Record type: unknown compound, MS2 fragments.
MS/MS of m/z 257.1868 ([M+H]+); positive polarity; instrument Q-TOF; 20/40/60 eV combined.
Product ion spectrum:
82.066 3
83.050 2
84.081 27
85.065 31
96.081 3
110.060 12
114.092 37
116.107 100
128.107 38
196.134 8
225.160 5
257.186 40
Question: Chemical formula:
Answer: C13H24N2O3
Question: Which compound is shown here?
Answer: 3-methoxy-1-(4-methoxypiperidine-4-carbonyl)piperidine
Question: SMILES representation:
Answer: COC1CCCN(C(=O)C2(OC)CCNCC2)C1
